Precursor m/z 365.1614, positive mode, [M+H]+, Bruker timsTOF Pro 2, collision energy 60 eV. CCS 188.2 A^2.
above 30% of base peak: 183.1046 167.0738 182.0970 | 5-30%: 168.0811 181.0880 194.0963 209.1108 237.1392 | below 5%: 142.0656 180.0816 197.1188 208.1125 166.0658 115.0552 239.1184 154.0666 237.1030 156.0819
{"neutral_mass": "364.1535", "precursor_ion": "C20H21N4O3+", "formula": "C20H20N4O3", "smiles": "Cc1ccc2nc(C3CC3)cc(C(=O)N3CCOCC3c3ncon3)c2c1"}
